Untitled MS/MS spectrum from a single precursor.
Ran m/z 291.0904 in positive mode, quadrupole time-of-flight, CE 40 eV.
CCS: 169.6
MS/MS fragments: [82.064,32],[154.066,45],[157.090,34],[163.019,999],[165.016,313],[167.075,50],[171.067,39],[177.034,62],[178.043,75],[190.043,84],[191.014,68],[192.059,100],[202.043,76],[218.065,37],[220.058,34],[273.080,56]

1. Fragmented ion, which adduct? [M+H]+
2. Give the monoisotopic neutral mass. 290.0822
3. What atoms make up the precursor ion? C15H16ClN2O2+
4. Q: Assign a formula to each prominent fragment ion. 273.080 C15H14ClN2O+; 82.064 C5H8N+
5. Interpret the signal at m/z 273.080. C15H14ClN2O+
6. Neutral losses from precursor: H2O (water) to 273.080
7. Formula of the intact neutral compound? C15H15ClN2O2
8. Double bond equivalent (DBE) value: 9
9. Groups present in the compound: amide, alcohol, benzene ring, pyridine, aryl chloride
10. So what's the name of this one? 7-chloro-N-[1-(1-hydroxyethyl)cyclopropyl]quinoline-4-carboxamide
11. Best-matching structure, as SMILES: O=C(NC1(C(C)O)CC1)c1ccnc2cc(Cl)ccc12
